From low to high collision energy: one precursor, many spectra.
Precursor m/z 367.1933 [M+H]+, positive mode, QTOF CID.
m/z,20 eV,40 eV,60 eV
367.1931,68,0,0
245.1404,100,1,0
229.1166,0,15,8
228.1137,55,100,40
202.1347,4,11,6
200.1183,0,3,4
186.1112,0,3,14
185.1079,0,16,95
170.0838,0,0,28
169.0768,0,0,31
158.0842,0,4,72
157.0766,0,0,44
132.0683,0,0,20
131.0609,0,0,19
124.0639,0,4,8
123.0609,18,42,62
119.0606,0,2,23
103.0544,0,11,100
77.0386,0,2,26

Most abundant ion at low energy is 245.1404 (C13H17N4O+); at high energy it is 103.0544 (C8H7+).
What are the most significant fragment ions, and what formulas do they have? 245.1404 C13H17N4O+, 228.1137 C13H14N3O+, 185.1079 C12H13N2+, 170.0838 C11H10N2+, 158.0842 C10H10N2+, 157.0766 C10H9N2+, 132.0683 C8H8N2+, 131.0609 C8H7N2+. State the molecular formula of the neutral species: C21H23FN4O. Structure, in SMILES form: CC(NC(=O)N1CCC(c2nc3ccccc3[nH]2)CC1)c1ccc(F)cc1.
